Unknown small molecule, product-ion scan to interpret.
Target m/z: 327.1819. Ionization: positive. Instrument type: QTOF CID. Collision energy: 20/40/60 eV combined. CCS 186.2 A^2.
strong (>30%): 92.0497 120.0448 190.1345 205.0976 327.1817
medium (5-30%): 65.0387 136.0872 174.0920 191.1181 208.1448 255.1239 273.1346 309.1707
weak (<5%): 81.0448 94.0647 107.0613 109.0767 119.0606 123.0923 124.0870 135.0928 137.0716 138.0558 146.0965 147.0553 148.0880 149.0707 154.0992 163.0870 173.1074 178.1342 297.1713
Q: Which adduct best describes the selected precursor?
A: [M+H]+
Q: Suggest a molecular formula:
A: C18H22N4O2
Q: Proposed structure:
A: C1(c2cnn(CC3CC3)c2)OCCC1NC(=O)c1cnccc1C
